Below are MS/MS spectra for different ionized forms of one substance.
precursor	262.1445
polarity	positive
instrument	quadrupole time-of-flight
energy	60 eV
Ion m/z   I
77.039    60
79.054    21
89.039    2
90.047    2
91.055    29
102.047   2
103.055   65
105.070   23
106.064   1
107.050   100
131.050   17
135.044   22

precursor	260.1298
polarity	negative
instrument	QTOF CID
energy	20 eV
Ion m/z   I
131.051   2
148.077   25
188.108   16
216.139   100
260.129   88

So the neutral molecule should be 261.1372 from 262.1445 as [M+H]+; 261.1371 from 260.1298 as [M-H]-.
FORMULA	C15H19NO3
FRAGMENTS	from the [M-H]- precursor, 216.139 C14H18NO-, 188.108 C12H14NO-, 148.077 C9H10NO-
SMILES	C(CC(=O)NC1(C)CCC1)c1ccc(C(=O)O)cc1
